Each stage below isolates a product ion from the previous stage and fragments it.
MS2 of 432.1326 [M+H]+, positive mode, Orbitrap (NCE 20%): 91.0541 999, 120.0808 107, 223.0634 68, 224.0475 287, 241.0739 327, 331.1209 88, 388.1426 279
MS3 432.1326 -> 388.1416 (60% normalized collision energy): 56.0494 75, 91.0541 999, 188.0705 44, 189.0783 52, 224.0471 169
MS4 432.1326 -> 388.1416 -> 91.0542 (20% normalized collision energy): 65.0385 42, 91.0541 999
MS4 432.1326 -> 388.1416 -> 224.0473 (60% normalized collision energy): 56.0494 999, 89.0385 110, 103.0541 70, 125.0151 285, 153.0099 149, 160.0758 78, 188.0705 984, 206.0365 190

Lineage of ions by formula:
C21H23ClN3O5+ -(CO2)-> C20H23ClN3O3+ -(C13H16ClN3O3)-> C7H7+
C21H23ClN3O5+ -(CO2)-> C20H23ClN3O3+ -(C9H12N2O)-> C11H11ClNO2+
{"formula": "C21H22ClN3O5", "smiles": "O=C(CNC(=O)OCc1ccccc1)NCCN1Cc2cc(Cl)ccc2OCC1=O"}
